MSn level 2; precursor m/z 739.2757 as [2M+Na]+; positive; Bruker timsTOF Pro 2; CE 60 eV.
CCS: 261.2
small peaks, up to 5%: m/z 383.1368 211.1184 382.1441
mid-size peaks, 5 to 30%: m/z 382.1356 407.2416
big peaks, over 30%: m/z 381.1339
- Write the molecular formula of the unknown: C18H19FN4O3
- Any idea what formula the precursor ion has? C36H38F2N8NaO6+
- Which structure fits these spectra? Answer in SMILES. Nc1nnc(C23COCC2CN(C(=O)C2(c4ccccc4F)CC2)C3)o1
